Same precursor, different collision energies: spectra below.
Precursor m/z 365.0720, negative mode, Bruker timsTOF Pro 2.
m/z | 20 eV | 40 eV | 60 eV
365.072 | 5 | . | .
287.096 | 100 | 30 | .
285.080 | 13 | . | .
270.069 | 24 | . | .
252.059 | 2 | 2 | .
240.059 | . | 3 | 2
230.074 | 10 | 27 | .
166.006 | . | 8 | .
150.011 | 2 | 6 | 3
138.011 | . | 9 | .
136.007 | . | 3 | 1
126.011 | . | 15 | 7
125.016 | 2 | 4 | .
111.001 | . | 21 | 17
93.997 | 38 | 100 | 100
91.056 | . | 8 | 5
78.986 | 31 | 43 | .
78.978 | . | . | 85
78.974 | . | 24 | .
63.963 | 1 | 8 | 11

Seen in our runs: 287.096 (C16H16ClN2O-) tops the low-energy scan, 93.997 (CH4NO2S-) tops the high-energy scan.
Adduct: [M-H]-
Fragments: 287.096 C16H16ClN2O-; 285.080 C16H14ClN2O-; 270.069 C16H13ClNO-; 126.011 C6H5ClN-; 111.001 C6H4Cl-; 93.997 CH4NO2S-; 78.986 CH3O2S-; 63.963 O2S-
Formula: C17H19ClN2O3S
Smiles: Cc1ccc(CNC(=O)CN(c2ccc(Cl)cc2)S(C)(=O)=O)cc1
